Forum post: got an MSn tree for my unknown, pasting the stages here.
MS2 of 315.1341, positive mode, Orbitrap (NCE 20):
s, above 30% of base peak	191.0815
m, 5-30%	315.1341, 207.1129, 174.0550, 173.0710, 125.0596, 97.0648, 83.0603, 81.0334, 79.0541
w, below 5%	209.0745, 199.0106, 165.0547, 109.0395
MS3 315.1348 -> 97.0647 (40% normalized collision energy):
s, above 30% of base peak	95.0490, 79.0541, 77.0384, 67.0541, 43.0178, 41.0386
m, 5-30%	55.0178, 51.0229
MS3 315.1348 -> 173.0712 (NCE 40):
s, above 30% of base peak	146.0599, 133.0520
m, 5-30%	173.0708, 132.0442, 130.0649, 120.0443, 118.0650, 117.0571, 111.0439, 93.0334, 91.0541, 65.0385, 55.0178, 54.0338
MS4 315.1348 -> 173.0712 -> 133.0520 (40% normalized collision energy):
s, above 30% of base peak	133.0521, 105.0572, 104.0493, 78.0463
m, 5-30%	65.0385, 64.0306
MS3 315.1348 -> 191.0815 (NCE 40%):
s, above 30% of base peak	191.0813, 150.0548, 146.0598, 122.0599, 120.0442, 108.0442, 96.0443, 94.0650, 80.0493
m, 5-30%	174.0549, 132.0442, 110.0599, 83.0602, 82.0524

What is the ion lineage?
C17H19N2O4+ -(C11H10N2O3)-> C6H9O+
C17H19N2O4+ -(C7H10O3)-> C10H9N2O+ -(C2H2N)-> C8H7NO+
C17H19N2O4+ -(C7H8O2)-> C10H11N2O2+
{"adduct": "[M+H]+", "formula": "C17H18N2O4", "smiles": "C12CCC(O1)C(c1nc(CC3COc4ccccc4O3)no1)C2"}
